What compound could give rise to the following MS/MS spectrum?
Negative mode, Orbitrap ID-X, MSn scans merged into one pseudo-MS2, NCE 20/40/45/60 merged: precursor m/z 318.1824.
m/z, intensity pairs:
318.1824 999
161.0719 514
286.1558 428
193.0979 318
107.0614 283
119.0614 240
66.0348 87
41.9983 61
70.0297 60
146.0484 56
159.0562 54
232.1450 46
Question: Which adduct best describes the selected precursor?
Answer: [M-H]-
Question: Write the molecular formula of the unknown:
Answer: C17H25N3O3
Question: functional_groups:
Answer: amide; methoxy; secondary amine; benzene ring; pyrrolidine
Question: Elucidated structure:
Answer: COC(C)C(=O)Nc1cccc(NC(=O)CCC2CCNC2)c1
